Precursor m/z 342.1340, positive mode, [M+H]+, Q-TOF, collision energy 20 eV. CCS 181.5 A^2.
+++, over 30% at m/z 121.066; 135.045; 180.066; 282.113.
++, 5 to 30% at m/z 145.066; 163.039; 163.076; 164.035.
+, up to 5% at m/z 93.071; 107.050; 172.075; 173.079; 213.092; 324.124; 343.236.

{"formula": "C19H19NO5", "smiles": "c12ccccc1OC(C(=O)NC(CC(=O)O)c1cccc(C)c1)CO2"}
